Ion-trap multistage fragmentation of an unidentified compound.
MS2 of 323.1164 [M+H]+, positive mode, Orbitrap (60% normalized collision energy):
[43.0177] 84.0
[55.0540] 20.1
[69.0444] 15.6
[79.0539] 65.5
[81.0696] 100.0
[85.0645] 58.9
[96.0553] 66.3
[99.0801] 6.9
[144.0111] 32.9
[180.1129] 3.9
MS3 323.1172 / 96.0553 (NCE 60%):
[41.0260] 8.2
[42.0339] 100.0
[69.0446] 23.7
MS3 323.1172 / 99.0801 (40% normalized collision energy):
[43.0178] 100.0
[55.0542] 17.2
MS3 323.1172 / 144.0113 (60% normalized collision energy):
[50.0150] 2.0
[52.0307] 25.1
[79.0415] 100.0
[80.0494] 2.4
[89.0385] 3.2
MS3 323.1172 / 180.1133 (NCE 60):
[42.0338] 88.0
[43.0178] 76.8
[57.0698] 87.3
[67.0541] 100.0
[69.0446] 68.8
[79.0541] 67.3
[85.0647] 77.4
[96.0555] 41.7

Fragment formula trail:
C14H19N4O3S+, minus C10H13NO3S gives C4H6N3+
C14H19N4O3S+, minus C8H8N4O2S gives C6H11O+
C14H19N4O3S+, minus C9H13N3O gives C5H6NO2S+
C14H19N4O3S+, minus C5H5NO2S gives C9H14N3O+
{"formula": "C14H18N4O3S", "smiles": "O=S(=O)(Nc1cnn(CC2CCCCO2)c1)c1cccnc1"}
